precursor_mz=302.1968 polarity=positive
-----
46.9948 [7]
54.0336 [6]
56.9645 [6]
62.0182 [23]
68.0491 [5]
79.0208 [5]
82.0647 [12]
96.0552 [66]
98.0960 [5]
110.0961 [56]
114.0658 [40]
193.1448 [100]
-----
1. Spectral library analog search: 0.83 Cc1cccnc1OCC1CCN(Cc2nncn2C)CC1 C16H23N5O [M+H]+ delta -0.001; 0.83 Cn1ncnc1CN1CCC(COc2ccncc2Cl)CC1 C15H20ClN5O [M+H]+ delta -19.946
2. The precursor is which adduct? [M+H]+
3. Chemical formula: C16H23N5O
4. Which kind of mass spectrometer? Orbitrap ID-X
5. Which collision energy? 60% (normalized)
